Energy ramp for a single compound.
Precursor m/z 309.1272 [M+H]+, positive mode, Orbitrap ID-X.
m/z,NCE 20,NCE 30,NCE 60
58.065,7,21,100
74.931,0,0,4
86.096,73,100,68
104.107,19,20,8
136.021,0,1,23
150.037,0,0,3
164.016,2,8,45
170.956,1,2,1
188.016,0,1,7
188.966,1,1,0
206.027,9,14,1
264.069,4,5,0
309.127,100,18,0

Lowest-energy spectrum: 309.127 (C15H21N2O3S+) on top. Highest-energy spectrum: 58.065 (C3H8N+) on top.
What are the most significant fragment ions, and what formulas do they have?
206.027 C10H8NO2S+, 164.016 C8H6NOS+, 136.021 C7H6NS+, 104.107 C5H14NO+, 86.096 C5H12N+, 58.065 C3H8N+
Assigned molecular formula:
C15H20N2O3S
Output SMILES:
CN(C)CCCOC(=O)CC1Sc2ccccc2NC1=O
